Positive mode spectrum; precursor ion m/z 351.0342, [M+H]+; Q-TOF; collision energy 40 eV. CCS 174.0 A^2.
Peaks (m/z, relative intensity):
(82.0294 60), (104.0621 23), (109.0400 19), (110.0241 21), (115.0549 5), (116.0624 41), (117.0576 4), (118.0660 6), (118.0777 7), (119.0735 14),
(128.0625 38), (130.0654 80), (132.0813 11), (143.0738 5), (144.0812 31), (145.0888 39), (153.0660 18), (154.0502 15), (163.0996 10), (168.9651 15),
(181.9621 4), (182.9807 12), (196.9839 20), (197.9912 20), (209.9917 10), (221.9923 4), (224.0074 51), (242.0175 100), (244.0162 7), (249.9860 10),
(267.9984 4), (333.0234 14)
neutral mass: 350.0266
precursor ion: C15H16BrN2O3+
fragments: 242.0175 C10H13BrNO+; 224.0074 C10H11BrN+; 130.0654 C9H8N+; 116.0624 C9H8+; 82.0294 C4H4NO+
formula: C15H15BrN2O3
rdbe: 9
groups: amide; benzene ring; morpholine; aryl bromide
smiles: C1(c2cccc(Br)c2)CN(C(=O)Cc2ccon2)CCO1
